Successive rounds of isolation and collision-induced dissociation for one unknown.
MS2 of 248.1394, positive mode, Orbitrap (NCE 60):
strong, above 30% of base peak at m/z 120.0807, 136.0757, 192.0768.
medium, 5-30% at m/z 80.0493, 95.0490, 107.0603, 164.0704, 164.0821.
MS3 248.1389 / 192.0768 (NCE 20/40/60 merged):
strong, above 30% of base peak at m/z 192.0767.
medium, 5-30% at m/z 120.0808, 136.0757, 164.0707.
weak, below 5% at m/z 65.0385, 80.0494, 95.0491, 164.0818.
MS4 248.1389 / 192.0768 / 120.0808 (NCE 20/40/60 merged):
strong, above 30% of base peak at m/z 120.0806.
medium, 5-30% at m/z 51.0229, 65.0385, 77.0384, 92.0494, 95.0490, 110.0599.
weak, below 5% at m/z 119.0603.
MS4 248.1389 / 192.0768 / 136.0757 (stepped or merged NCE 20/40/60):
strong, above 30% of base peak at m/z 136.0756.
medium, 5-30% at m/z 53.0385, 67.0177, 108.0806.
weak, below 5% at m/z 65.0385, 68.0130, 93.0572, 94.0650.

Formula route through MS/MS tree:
C13H18N3O2+, minus C4H8 gives C9H10N3O2+, minus CN2O gives C8H10NO+
1. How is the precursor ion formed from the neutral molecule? [M+H]+
2. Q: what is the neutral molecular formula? C13H17N3O2
3. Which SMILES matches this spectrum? Cc1cc(C(=O)O)c2c(C)nn(C(C)(C)C)c2n1
